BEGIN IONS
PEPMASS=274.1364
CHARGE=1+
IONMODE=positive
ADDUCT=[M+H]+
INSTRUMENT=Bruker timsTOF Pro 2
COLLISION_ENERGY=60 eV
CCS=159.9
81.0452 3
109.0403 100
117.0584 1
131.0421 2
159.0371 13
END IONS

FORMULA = C12H17F2N3O2
FRAGMENTS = 159.0371 C6H5F2N2O+
SMILES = c1c(C(=O)NC2CC(OCC)C2)nn(C(F)F)c1C
